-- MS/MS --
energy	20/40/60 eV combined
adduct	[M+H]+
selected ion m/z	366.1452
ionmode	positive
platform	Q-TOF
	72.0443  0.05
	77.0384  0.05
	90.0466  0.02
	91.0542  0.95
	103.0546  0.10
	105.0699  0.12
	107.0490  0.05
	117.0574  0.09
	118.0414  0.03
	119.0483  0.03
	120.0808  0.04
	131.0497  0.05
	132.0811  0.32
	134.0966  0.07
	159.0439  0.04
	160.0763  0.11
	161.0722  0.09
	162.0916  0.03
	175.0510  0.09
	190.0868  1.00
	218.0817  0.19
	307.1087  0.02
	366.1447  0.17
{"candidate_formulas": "C12H21ClFN7O3 (+0.2 ppm), C20H19N3O4 (+1.0 ppm), C11H25ClFN3O7 (+3.9 ppm); 87 CHNOPSFCl formulas within 10 ppm", "formula": "C20H19N3O4", "diagnostic_ions": "91.0542 = benzyl/tropylium; 77.0384 = phenyl", "smiles": "C1(=O)COC(c2nc(-c3cccc(OC)c3)no2)C(c2ccccc2)N1C"}
